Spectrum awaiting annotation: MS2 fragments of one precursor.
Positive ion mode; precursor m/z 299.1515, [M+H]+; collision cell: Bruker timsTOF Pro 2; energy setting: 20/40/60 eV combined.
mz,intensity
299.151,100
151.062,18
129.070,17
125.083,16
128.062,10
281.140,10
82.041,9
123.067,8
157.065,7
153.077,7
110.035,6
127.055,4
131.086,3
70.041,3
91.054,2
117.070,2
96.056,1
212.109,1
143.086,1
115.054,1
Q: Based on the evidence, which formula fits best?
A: C16H18N4O2
Q: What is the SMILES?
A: O=C(N1CCn2cnnc2C1)C1(O)CCc2ccccc2C1
